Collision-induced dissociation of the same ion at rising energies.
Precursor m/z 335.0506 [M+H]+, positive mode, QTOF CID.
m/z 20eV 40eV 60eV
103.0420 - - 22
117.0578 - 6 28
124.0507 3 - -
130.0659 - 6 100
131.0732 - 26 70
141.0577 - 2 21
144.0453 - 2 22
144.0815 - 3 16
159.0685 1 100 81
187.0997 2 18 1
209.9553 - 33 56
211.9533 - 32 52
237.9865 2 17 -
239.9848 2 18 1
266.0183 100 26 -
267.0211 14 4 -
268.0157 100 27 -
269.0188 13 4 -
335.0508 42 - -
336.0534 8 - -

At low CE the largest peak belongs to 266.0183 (C12H13BrNO+); by high CE, 130.0659 (C9H8N+) is largest.
Predicted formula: C14H15BrN4O
2D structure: O=C(CCn1cncn1)N1CCCc2cc(Br)ccc21
